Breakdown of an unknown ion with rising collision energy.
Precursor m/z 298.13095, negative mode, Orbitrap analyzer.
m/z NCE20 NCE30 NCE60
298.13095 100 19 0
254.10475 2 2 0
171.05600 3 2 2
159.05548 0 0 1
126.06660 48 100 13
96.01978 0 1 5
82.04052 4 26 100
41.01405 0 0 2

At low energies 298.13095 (C15H16N5O2-) dominates the spectrum; 82.04052 (C3H4N3-) does so at high energies.
Q: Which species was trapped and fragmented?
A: [M-H]-
Q: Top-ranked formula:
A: C15H17N5O2
Q: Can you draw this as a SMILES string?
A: CC(O)Cc1cn(CCc2nc3ccccc3c(=O)[nH]2)nn1
